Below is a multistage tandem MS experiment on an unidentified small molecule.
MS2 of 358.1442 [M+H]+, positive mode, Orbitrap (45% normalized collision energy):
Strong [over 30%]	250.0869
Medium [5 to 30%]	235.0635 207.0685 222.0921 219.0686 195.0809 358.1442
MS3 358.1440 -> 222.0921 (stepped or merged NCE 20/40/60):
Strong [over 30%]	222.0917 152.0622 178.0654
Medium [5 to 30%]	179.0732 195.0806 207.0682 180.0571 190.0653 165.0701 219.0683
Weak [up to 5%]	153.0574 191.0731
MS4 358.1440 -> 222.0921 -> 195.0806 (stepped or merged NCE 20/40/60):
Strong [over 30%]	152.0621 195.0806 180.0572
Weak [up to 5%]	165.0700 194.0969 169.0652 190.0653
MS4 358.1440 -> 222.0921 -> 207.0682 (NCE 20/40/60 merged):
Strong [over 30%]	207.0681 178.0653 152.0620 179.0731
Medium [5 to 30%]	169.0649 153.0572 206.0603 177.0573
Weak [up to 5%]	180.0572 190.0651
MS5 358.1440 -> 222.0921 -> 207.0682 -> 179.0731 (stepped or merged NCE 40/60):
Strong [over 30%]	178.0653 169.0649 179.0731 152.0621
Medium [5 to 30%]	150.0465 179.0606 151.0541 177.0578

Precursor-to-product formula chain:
C23H20NO3+ -(C8H8O2)-> C15H12NO+ -(CHN)-> C14H11O+
C23H20NO3+ -(C8H8O2)-> C15H12NO+ -(CH3)-> C14H9NO+ -(CO)-> C13H9N+
What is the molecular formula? C23H19NO3. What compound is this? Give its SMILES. c1(OC)ccc(C(=C2C(=O)Nc3ccccc32)c2ccc(OC)cc2)cc1.
